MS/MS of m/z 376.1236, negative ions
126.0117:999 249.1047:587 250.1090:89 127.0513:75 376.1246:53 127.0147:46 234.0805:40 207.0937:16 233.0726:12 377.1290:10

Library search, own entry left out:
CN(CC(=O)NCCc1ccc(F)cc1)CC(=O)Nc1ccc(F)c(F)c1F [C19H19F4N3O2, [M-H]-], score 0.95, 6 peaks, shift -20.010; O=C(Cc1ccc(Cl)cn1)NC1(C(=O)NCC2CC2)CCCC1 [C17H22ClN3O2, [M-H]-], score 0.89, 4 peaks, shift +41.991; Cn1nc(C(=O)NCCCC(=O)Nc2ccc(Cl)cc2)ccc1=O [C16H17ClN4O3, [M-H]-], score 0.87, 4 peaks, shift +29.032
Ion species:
[M-H]-
Candidate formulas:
C19H21ClFN3O2 (+0.6 ppm), C19H23NO5S (+3.1 ppm), C13H26Cl2FN3O4 (+6.5 ppm), C15H25ClN3O4P (+10.0 ppm); 100 CHNOPSFCl formulas within 10 ppm
What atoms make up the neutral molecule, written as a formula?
C19H21ClFN3O2
Key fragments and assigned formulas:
249.1047 C13H14FN2O2-, 234.0805 C12H13ClN3-, 127.0513 C5H7N2O2-, 126.0117 C6H5ClN-
Compound:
2-({[(4-chlorophenyl)carbamoyl]methyl}(methyl)amino)-N-[2-(4-fluorophenyl)ethyl]acetamide
Tentative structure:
N(C(=O)CN(C)CC(=O)NCCc1ccc(F)cc1)c1ccc(Cl)cc1
Instrument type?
Bruker timsTOF Pro 2
CE:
20 eV
CCS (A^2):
188.8
